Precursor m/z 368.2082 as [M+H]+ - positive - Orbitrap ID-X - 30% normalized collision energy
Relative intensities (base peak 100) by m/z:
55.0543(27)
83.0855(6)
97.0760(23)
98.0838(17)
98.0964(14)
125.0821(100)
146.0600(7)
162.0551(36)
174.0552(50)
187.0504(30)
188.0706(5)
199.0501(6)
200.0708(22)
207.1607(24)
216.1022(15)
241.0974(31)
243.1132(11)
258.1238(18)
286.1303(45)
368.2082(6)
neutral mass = 367.2008
precursor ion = C20H26N5O2+
fragments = 286.1303 C14H16N5O2+; 216.1022 C13H14NO2+; 207.1607 C11H19N4+; 200.0708 C12H10NO2+; 174.0552 C10H8NO2+; 162.0551 C9H8NO2+; 125.0821 C5H9N4+; 55.0543 C4H7+
formula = C20H25N5O2
rdbe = 11
class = Organoheterocyclic compounds > Quinolines and derivatives > Quinolones and derivatives
groups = benzene ring, pyridine
smiles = C1CCCCC1n1nnnc1CCCCOc1ccc2[nH]c(=O)ccc2c1
name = 3,4-Dehydro Cilostazol
